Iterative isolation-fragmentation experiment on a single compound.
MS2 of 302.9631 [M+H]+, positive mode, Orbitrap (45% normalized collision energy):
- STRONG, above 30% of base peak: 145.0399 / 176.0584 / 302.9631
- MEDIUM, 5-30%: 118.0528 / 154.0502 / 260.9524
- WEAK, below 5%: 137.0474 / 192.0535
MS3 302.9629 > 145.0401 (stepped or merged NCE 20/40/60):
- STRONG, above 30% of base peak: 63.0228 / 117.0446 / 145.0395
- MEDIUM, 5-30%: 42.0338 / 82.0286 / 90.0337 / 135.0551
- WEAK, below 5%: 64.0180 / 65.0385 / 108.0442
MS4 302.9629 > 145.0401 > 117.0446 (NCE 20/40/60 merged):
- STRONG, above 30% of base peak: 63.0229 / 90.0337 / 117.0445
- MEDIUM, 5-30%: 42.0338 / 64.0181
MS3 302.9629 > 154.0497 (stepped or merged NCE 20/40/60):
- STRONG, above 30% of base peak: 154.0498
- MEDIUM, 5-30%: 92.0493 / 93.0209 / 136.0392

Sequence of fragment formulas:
C9H8IN2O2+ -(CH3IO)-> C8H5N2O+ -(CO)-> C7H5N2+
Formula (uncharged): C9H7IN2O2. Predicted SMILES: COC(=O)c1ccc2ncc(I)n2c1. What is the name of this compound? Methyl 3-iodoimidazo[1,2-a]pyridine-6-carboxylate.
